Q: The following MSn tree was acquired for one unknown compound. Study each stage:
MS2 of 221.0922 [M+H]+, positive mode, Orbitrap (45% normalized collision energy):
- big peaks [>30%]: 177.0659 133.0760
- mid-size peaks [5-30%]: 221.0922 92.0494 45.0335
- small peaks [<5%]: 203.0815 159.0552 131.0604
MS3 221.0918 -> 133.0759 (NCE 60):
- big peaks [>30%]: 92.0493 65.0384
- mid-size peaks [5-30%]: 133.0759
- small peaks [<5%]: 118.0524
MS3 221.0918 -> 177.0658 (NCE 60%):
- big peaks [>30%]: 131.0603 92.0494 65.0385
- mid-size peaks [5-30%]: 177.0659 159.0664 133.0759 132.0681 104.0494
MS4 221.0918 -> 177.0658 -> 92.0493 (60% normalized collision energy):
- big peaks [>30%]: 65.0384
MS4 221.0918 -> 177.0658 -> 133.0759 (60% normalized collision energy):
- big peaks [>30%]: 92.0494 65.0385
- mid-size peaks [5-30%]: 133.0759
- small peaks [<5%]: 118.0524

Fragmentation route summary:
C11H13N2O3+ -(C3H4O3)-> C8H9N2+
C11H13N2O3+ -(C2H4O)-> C9H9N2O2+ -(CO2)-> C8H9N2+
- Determine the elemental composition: C11H12N2O3
- Proposed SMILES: Cc1nc2cc(C(=O)O)ccc2n1CCO
